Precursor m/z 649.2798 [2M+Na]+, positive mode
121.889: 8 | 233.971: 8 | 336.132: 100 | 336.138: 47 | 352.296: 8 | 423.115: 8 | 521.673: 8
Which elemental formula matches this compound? C14H23N3O3S. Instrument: Bruker timsTOF Pro 2. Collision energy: 20 eV. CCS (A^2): 255.9.
